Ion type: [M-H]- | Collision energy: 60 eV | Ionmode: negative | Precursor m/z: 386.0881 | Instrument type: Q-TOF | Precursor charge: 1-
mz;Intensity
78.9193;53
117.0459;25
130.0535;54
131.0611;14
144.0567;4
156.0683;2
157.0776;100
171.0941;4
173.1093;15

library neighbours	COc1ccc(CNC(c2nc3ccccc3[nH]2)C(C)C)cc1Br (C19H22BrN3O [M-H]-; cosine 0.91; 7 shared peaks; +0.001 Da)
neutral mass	387.0946
formula	C19H22BrN3O
precursor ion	C19H21BrN3O-
diagnostic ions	78.9193 = bromide
groups	methoxy; secondary amine; benzene ring; imidazole; aryl bromide
smiles	COc1ccc(Br)cc1CNC(c1nc2ccccc2[nH]1)C(C)C
